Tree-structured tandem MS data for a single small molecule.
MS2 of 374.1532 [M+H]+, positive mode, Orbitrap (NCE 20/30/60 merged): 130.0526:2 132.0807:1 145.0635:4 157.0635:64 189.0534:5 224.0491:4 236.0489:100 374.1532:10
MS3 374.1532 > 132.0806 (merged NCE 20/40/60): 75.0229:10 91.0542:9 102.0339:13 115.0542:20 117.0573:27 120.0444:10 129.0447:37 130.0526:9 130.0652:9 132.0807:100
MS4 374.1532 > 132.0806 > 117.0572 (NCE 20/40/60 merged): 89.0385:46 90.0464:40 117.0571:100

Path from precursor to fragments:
C19H24N3O3S+ -(C10H14N2O3S)-> C9H10N+ -(CH3)-> C8H7N+
FORMULA	C19H23N3O3S
SMILES	CS(=O)(=O)c1ccc2ncnc(N3CC4(CCOCC4)C3C3CC3)c2c1
